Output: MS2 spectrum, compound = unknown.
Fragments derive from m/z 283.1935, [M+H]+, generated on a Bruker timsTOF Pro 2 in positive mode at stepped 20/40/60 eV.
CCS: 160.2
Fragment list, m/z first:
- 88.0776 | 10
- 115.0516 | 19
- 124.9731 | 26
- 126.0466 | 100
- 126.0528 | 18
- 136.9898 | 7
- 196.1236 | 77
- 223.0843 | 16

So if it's [M+H]+, the molecule itself is 283.1935 - 1.0073 = 282.1862 Da.
11 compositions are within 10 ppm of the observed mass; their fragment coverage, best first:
C14H23FN4O +2.2 ppm, 75%
C9H26N6O2S +8.6 ppm, 68%
C17H22N4 +6.3 ppm, 65%
Top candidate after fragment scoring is C14H23FN4O at +2.2 ppm with RDBE 5.
So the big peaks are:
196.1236 C10H15FN3+, loss of morpholine (C4H9NO)
126.0466 C5H5FN3+, loss of C9H19NO
88.0776 C4H10NO+, loss of C10H14FN3
Matched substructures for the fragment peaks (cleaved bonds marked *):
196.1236 *C(CC)(CC)CNc1ncc(F)cn1
126.0466 *CNc1ncc(F)cn1
88.0776 *N1CCOCC1
Everything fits N-[2-ethyl-2-(morpholin-4-yl)butyl]-5-fluoropyrimidin-2-amine, C14H23FN4O, SMILES CCC(CC)(CNc1ncc(F)cn1)N1CCOCC1.
